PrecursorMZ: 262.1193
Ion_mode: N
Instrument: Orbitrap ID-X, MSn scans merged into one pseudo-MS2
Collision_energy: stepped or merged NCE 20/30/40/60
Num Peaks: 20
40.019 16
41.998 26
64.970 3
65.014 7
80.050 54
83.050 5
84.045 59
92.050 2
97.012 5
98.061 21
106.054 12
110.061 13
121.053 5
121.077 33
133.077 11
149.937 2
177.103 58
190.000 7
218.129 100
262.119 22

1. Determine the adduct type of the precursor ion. [M-H]-
2. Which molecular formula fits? C13H17N3O3
3. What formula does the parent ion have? C13H16N3O3-
4. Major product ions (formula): 218.129 C12H16N3O-; 84.045 C4H6NO-; 80.050 C5H6N-
5. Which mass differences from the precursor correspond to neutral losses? CO2 (carbon dioxide) to 218.129
6. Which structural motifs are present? carboxylic acid; amide; piperidine; pyrazole
7. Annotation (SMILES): O=C(O)c1cc(C2CCN(C(=O)C3CC3)CC2)[nH]n1
